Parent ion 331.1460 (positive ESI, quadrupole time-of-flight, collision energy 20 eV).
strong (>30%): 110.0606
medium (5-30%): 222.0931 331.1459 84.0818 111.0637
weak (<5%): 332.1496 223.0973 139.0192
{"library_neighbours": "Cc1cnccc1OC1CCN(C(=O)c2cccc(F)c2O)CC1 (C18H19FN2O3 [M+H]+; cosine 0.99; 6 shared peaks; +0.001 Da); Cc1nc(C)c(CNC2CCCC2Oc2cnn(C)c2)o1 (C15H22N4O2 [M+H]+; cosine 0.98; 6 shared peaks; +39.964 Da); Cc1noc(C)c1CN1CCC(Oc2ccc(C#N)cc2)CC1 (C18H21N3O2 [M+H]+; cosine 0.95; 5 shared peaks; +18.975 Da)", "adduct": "[M+H]+", "neutral_mass": "330.1380", "formula": "C18H19FN2O3", "fragments": "222.0931 C12H13FNO2+; 110.0606 C6H8NO+; 84.0818 C5H10N+", "rdbe": "10", "smiles": "Cc1cnccc1OC1CCN(C(=O)c2c(O)cccc2F)CC1"}
